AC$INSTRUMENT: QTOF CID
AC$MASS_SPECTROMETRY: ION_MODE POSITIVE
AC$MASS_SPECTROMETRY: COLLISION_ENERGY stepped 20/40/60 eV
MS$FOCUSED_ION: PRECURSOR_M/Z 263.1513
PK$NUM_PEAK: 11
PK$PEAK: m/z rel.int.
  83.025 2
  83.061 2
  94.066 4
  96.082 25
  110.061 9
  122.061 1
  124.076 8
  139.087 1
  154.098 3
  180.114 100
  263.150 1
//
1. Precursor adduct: [M+H]+
2. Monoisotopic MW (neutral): 262.1430
3. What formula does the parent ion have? C13H19N4O2+
4. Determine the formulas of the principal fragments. 180.114 C9H14N3O+, 154.098 C7H12N3O+, 124.076 C7H10NO+, 110.061 C6H8NO+, 96.082 C6H10N+, 94.066 C6H8N+
5. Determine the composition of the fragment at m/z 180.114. C9H14N3O+
6. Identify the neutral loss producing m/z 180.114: C4H5NO
7. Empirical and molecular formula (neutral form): C13H18N4O2
8. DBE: 7
9. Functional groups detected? tertiary amine, pyrrolidine
10. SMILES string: Cc1noc(C2CCN(C(C)c3ncc(C)o3)C2)n1
